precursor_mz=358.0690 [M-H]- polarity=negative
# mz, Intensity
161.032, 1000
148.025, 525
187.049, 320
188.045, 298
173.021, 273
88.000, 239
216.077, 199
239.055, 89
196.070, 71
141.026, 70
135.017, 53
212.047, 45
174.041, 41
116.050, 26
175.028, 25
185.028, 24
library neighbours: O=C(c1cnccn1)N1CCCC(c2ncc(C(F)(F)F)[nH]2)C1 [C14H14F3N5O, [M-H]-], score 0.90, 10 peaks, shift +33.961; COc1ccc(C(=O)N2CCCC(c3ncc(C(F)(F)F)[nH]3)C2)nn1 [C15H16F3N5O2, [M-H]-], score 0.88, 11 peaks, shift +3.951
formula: C14H13ClF3N5O
rdbe: 9
name: 5-chloro-4-{3-[5-(trifluoromethyl)-1H-imidazol-2-yl]piperidine-1-carbonyl}pyrimidine
smiles: O=C(c1ncncc1Cl)N1CCCC(c2ncc(C(F)(F)F)[nH]2)C1
instrument: Bruker timsTOF Pro 2
collision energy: 60 eV
ccs: 195.3
